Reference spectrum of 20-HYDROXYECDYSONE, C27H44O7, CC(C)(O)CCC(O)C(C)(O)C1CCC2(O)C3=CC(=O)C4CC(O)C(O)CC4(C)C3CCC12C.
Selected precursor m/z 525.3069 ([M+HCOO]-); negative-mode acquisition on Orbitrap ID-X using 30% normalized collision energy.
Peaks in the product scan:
mz,intensity,formula
44.998,65,
159.102,100,C8H15O3-
319.190,32,C19H27O4-
479.300,63,C27H43O7-
